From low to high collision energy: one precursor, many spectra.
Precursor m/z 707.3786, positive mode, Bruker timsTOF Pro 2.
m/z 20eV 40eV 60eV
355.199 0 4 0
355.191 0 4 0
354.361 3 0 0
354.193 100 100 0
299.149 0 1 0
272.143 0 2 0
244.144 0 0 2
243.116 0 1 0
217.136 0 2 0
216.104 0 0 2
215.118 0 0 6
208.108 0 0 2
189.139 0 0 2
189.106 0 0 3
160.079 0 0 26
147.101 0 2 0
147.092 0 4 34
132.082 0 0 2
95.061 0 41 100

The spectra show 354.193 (C19H24N5O2+) as the strongest signal at low energy, with 95.061 (C5H7N2+) taking its place at high energy.
ADDUCT	[2M+H]+
FRAGMENTS	354.193 C19H24N5O2+; 147.092 C9H11N2+; 95.061 C5H7N2+
FORMULA	C19H23N5O2
SMILES	Cn1cc(CNC(=O)C2CCC(=O)N(C3CC3)C2c2ccncc2)cn1
